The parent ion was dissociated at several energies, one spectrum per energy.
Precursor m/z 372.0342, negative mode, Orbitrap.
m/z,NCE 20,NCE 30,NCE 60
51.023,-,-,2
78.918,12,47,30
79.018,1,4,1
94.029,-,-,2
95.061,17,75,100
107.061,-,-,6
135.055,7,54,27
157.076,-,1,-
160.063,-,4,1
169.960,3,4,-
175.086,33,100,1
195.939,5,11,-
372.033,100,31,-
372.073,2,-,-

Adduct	[M-H]-
Fragments	195.939 C7H3BrNO-; 175.086 C10H11N2O-; 78.918 Br-
Formula	C17H16BrN3O2
Smiles	c1cc(Cn2nc(C)cc2C)oc1C(=O)Nc1cccc(Br)c1
Name	N-(3-bromophenyl)-5-[(3,5-dimethyl-1H-pyrazol-1-yl)methyl]-2-furamide
